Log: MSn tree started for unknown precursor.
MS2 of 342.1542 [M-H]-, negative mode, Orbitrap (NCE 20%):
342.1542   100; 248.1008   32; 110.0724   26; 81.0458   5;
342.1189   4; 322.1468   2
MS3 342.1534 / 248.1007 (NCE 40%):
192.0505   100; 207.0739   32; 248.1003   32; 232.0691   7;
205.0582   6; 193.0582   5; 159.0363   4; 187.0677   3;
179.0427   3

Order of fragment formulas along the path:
C18H18F2N5-, minus C5H6N2 gives C13H12F2N3-
{"formula": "C18H19F2N5", "smiles": "Cc1cn[nH]c1CNC1CCc2nc(-c3ccc(F)cc3F)cn2C1"}
